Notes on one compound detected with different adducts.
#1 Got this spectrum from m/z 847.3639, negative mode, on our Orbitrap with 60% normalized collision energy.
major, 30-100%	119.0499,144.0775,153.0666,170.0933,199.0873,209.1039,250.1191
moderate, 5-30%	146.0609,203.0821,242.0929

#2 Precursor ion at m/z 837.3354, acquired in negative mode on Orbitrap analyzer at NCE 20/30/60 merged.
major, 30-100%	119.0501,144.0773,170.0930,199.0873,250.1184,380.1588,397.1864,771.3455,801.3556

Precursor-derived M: 802.3657 from 847.3639 as [M+HCOO]-; 802.3660 from 837.3354 as [M+Cl]-.
1. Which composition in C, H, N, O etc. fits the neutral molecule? C40H50N8O10
2. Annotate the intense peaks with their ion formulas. from the [M+Cl]- precursor, 801.3556 C40H49N8O10-; 771.3455 C39H47N8O9-; 199.0873 C12H11N2O-; 144.0773 C5H10N3O2-; 119.0501 C8H7O-
3. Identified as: Dermorphin
4. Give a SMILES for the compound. CC(NC(=O)C(N)Cc1ccc(O)cc1)C(=O)NC(Cc1ccccc1)C(=O)NCC(=O)NC(Cc1ccc(O)cc1)C(=O)N1CCCC1C(=O)NC(CO)C(N)=O
